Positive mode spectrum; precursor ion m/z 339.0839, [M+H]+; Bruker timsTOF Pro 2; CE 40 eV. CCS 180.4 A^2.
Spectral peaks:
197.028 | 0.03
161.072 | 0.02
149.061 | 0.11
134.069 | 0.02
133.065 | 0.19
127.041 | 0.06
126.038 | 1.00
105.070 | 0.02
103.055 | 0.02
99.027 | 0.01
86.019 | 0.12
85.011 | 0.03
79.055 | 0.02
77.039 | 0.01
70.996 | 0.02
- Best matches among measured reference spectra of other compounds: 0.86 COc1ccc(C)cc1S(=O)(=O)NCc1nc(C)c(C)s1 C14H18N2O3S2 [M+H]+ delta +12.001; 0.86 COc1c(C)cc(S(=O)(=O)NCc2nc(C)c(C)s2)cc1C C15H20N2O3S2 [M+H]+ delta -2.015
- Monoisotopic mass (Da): 338.0759
- Formulas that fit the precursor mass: C17H13F3O4 (+0.1 ppm), C9H16Cl2N8O2 (-2.1 ppm), C15H18N2O3S2 (+2.2 ppm); 109 CHNOPSFCl formulas within 10 ppm
- Elemental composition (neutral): C15H18N2O3S2
- What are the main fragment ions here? 197.028 C9H9O3S+; 133.065 C9H9O+; 126.038 C6H8NS+
- Output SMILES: Cc1nc(CNS(=O)(=O)c2ccc3c(c2)CC(C)O3)sc1C
